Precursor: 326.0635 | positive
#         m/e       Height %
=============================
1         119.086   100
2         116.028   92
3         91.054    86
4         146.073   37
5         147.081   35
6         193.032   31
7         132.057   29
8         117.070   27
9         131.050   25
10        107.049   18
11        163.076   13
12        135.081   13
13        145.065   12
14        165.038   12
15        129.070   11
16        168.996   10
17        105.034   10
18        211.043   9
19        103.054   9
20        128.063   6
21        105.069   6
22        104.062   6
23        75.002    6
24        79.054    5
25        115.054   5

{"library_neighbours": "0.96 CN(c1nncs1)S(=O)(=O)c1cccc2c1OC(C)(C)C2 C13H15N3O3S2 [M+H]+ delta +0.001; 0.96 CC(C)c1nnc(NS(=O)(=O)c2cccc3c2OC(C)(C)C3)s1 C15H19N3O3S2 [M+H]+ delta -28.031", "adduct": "[M+H]+", "formula": "C13H15N3O3S2", "fragments": "193.032 C10H9O2S+; 147.081 C10H11O+; 119.086 C9H11+; 116.028 C3H6N3S+; 91.054 C7H7+", "name": "2,2-dimethyl-N-(5-methyl-1,3,4-thiadiazol-2-yl)-2,3-dihydro-1-benzofuran-7-sulfonamide", "smiles": "Cc1nnc(NS(=O)(=O)c2cccc3c2OC(C)(C)C3)s1", "instrument": "Bruker timsTOF Pro 2", "collision_energy": "40 eV", "ccs": "168.1"}
